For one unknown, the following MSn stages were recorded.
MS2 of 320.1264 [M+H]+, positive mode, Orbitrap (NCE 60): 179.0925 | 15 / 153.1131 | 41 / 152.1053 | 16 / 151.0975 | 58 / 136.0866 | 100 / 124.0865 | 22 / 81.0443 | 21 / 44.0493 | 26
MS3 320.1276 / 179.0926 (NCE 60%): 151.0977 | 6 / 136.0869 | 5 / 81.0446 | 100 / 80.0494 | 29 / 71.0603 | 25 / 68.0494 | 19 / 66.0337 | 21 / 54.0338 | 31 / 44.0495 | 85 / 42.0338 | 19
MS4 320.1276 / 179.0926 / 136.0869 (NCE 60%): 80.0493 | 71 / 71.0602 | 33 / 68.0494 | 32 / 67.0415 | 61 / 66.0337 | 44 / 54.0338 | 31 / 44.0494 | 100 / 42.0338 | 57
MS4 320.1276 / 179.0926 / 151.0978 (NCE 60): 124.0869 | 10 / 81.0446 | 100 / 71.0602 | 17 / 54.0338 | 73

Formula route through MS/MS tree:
C15H19ClN5O+, minus C7H8ClN gives C8H11N4O+, minus CHNO gives C7H10N3+
C15H19ClN5O+, minus C7H8ClN gives C8H11N4O+, minus CO gives C7H11N4+
{"formula": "C15H18ClN5O", "smiles": "N(Cc1ccnc(N(C)C)n1)C(=O)Nc1ccc(C)c(Cl)c1"}
